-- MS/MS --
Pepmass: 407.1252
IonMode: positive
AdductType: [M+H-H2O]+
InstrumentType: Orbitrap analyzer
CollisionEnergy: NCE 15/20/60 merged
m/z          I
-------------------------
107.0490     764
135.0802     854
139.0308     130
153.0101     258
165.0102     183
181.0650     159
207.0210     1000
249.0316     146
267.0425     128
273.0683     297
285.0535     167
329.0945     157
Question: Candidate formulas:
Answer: C21H25ClO7 (-0.9 ppm), C16H22F2N2O9 (-2.0 ppm), C13H25N6O6PS (-2.1 ppm), C16H28ClF3O5S (-3.1 ppm), C13H22F5N4O4P (-3.3 ppm); 117 CHNOPSFCl formulas within 5 ppm
Question: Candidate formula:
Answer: C21H25ClO7
Question: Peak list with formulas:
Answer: 207.0210 C11H8ClO2+; 135.0802 C9H11O+; 107.0490 C7H7O+
Question: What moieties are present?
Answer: alcohol; benzene ring; aryl chloride
Question: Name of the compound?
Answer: Dapagliflozin impurity
Question: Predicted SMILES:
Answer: OC1(c2ccc(Cl)c(Cc3ccc(OCC)cc3)c2)OC(CO)C(O)C(O)C1O
